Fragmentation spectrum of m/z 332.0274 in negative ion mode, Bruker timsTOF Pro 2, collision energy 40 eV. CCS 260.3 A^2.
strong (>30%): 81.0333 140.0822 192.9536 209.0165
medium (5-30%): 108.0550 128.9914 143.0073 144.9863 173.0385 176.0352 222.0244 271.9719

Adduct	[M-H]-
Neutral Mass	333.0350
Formula	C12H13ClFN3O3S
Fragments	192.9536 C6H3ClFO2S-; 140.0822 C6H10N3O-; 128.9914 C6H3ClF-
Smiles	COCCn1ccc(NS(=O)(=O)c2cc(F)ccc2Cl)n1
